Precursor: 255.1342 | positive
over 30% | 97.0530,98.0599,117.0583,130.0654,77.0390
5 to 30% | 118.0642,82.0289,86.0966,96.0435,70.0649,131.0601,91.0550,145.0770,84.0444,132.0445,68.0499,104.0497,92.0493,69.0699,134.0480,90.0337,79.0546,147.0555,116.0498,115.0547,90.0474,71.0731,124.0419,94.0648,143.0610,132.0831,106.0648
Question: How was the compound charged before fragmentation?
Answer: [M+H]+
Question: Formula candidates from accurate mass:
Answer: C12H18N2O4 (+1.0 ppm), C9H19FN2O5 (-3.4 ppm), C10H23O5P (-5.5 ppm), C10H15FN6O (-8.7 ppm), C12H18F4O (-9.7 ppm); 15 CHNOPSFCl formulas within 10 ppm
Question: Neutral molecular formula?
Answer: C12H18N2O4
Question: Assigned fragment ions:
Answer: 145.0770 C9H9N2+, 98.0599 C5H8NO+, 97.0530 C5H7NO+, 96.0435 C5H6NO+, 86.0966 C5H12N+, 82.0289 C4H4NO+, 77.0390 C6H5+, 70.0649 C4H8N+
Question: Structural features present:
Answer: carboxylic acid; amide
Question: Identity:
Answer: 2-[(2,4-dimethyl-1,3-oxazol-5-yl)formamido]-3,3-dimethylbutanoic acid
Question: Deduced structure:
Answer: Cc1nc(C)c(C(=O)NC(C(=O)O)C(C)(C)C)o1
Question: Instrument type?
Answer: Bruker timsTOF Pro 2
Question: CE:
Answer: 60 eV
Question: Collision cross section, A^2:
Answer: 165.6
